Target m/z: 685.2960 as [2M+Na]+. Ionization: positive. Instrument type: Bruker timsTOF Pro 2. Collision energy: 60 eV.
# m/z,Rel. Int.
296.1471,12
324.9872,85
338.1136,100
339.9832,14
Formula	C17H21N3O4
Precursor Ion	C34H42N6NaO8+
